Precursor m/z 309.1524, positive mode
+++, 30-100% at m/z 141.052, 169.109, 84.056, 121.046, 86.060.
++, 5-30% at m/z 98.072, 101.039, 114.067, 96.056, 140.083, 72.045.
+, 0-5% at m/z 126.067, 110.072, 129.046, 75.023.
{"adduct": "[M+H]+", "formula": "C15H18F2N4O", "rdbe": "8", "smiles": "CC(c1ccc(F)cc1F)N1CCOC(c2nncn2C)C1", "instrument": "Bruker timsTOF Pro 2", "collision_energy": "40 eV", "ccs": "165.1"}
